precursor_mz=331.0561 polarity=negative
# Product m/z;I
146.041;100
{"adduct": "[M-H]-", "formula": "C16H13FN2O3S", "smiles": "Cc1cccc(O)c1NS(=O)(=O)c1ccc(F)c2ncccc12", "instrument": "Bruker timsTOF Pro 2", "collision_energy": "60 eV", "ccs": "165.5"}
